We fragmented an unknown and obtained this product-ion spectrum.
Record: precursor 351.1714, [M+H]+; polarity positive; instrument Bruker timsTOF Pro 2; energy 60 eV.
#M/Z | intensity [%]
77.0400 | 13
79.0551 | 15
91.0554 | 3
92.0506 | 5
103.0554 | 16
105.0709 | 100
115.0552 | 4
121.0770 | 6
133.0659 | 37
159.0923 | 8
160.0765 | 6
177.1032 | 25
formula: C21H22N2O3
groups: amide; lactam; benzene ring
smiles: O=C(CC1CCOc2ccccc21)Nc1cccc(N2CCCC2=O)c1
name: 2-(3,4-dihydro-2H-1-benzopyran-4-yl)-N-[3-(2-oxopyrrolidin-1-yl)phenyl]acetamide
